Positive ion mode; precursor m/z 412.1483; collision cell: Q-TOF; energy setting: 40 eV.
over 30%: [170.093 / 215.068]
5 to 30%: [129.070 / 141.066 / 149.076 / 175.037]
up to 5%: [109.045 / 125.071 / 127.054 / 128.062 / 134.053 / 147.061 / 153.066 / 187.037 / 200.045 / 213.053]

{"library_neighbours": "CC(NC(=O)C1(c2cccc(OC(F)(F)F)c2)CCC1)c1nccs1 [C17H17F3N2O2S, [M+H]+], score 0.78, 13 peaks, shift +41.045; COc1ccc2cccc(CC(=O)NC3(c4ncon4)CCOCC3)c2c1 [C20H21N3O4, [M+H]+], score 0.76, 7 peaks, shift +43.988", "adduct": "[M+H]+", "formula": "C19H20F3N3O4", "fragments": "215.068 C11H10F3O+, 175.037 C8H6F3O+, 141.066 C6H9N2O2+, 129.070 C10H9+", "smiles": "O=C1NC(=O)C2(CCCN(C(=O)C3CC(c4ccc(OC(F)(F)F)cc4)C3)C2)N1", "name": "7-{3-[4-(trifluoromethoxy)phenyl]cyclobutanecarbonyl}-1,3,7-triazaspiro[4.5]decane-2,4-dione"}
